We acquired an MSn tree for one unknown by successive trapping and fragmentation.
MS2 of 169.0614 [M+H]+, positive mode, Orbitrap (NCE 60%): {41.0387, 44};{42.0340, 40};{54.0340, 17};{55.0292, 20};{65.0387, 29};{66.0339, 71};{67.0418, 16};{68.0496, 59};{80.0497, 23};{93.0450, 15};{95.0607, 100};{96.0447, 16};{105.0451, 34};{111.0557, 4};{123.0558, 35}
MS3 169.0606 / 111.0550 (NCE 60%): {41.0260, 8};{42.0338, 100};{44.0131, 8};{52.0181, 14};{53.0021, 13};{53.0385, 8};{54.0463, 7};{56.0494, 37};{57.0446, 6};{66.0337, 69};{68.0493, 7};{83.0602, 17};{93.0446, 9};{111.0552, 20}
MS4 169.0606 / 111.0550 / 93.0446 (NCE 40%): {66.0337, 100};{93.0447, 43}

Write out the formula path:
C7H9N2O3+, minus C2H2O2 gives C5H7N2O+, minus H2O gives C5H5N2+
{"formula": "C7H8N2O3", "smiles": "Cc1ccc(=O)n(CC(=O)O)n1"}
